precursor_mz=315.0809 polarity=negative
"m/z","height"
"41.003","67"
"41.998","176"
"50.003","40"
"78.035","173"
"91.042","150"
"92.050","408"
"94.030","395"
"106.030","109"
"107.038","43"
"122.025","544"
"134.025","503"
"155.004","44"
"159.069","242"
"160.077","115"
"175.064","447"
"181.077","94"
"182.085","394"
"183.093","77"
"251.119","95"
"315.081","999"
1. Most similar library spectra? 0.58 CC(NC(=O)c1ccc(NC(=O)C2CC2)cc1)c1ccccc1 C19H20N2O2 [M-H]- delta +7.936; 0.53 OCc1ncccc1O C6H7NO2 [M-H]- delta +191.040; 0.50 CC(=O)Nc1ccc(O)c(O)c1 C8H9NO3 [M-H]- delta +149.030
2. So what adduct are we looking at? [M-H]-
3. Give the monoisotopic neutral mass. 316.0882
4. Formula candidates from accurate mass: C16H16N2O3S (0.0 ppm), C19H12F4 (+2.1 ppm), C10H22Cl2N4OS (-3.0 ppm), C13H14F2N2O5 (+3.5 ppm); 33 CHNOPSFCl formulas within 5 ppm
5. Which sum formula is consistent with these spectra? C16H16N2O3S
6. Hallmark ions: 41.998 = cyanate
7. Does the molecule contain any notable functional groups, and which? amide, aniline nitrogen, sulfonamide, benzene ring
8. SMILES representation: O=C(Nc1ccc(S(=O)(=O)Nc2ccccc2)cc1)C1CC1
9. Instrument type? Orbitrap ID-X, MSn scans merged into one pseudo-MS2
10. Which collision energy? stepped or merged NCE 20/40/45/60
